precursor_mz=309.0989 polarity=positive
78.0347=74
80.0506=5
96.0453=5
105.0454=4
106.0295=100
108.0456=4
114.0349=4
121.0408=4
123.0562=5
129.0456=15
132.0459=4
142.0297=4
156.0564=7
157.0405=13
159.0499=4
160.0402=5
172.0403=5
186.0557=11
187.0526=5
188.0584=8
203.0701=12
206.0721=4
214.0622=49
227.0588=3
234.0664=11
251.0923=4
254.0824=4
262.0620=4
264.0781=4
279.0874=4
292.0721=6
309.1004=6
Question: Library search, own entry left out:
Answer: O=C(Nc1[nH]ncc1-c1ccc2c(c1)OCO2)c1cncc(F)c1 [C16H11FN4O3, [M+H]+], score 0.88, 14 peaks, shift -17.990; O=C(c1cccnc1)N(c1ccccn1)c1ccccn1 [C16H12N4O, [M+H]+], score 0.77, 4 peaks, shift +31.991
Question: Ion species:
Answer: [M+H]+
Question: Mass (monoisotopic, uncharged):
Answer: 308.0909
Question: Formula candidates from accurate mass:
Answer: C16H12N4O3 (+2.2 ppm), C16H20O2S2 (+3.7 ppm), C12H20O7S (-4.4 ppm), C7H19Cl2FN6O2 (-4.7 ppm), C15H16O7 (+6.6 ppm); 54 CHNOPSFCl formulas within 10 ppm
Question: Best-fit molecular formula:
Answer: C16H12N4O3
Question: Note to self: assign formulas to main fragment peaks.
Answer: 292.0721 C16H10N3O3+, 214.0622 C11H8N3O2+, 188.0584 C10H8N2O2+, 157.0405 C9H5N2O+, 156.0564 C9H6N3+, 129.0456 C8H5N2+, 106.0295 C6H4NO+, 78.0347 C5H4N+
Question: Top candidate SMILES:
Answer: O=C(Nc1[nH]ncc1-c1ccc2c(c1)OCO2)c1cccnc1
Question: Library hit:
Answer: N-[4-(1,3-dioxaindan-5-yl)-1H-pyrazol-5-yl]pyridine-3-carboxamide
Question: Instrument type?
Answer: Bruker timsTOF Pro 2
Question: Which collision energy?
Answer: 40 eV
Question: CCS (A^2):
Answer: 179.2
